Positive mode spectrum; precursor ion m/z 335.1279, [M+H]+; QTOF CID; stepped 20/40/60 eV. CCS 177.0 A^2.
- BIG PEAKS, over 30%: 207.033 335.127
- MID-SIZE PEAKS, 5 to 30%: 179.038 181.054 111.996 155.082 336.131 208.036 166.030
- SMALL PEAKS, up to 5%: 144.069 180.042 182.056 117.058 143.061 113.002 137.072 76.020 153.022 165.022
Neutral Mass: 334.1197
Formula: C16H19ClN4O2
Rdbe: 9
Groups: amide; lactam; pyridine; imidazole; aryl chloride
Smiles: CCc1nc2ccc(Cl)cn2c1C(=O)NCC1CCCC(=O)N1
